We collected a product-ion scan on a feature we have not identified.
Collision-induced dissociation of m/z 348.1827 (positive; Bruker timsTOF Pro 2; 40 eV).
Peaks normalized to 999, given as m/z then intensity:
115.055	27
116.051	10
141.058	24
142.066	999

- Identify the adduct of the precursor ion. [M+H]+
- What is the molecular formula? C20H21N5O
- Predicted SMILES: Cc1cnc(C(=O)N2CCN(Cc3cccc4cccnc34)CC2)cn1
